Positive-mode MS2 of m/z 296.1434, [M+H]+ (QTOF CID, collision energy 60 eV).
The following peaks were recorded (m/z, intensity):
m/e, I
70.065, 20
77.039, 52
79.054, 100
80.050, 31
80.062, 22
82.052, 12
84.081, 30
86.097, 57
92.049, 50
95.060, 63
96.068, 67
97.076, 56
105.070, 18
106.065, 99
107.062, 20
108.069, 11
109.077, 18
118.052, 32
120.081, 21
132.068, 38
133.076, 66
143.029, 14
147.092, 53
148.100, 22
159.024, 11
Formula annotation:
C14H21N3O2S
Give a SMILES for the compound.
CC#CCn1nc(C)c(S(=O)(=O)N(CC)C2CC2)c1C
What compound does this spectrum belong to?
1-(but-2-yn-1-yl)-N-cyclopropyl-N-ethyl-3,5-dimethyl-1H-pyrazole-4-sulfonamide
